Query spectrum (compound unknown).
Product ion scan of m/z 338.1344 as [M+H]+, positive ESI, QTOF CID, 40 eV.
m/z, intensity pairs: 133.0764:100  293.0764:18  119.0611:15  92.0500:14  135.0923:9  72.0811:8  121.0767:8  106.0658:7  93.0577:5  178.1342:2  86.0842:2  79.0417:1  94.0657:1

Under [M+H]+, neutral M equals 338.1344 - 1.0073 = 337.1271 Da.
Mass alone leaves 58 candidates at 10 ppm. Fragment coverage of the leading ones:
C15H19N3O6 -0.8 ppm, 100%
C14H14F3N7 +2.5 ppm, 100%
C16H20FN3O2S +3.3 ppm, 100%
C16H15N7O2 -4.7 ppm, 100%
C11H15N9O4 +7.2 ppm, 100%
Coverage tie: C16H20FN3O2S and C15H19N3O6. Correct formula C16H20FN3O2S, mass error +3.3 ppm, RDBE 8.
The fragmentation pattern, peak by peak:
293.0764 C14H14FN2O2S+, loss of dimethylamine or ethylamine (C2H7N)
133.0764 C8H9N2+, loss of C8H12FNO2S
93.0577 C6H7N+, loss of C10H14FN2O2S
92.0500 C6H6N+, loss of C10H15FN2O2S
72.0811 C4H10N+, loss of C12H11FN2O2S
Answer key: N-[2-(dimethylamino)ethyl]-3-fluoro-N-[(pyridin-2-yl)methyl]benzene-1-sulfonamide (C16H20FN3O2S); SMILES CN(C)CCN(Cc1ccccn1)S(=O)(=O)c1cccc(F)c1
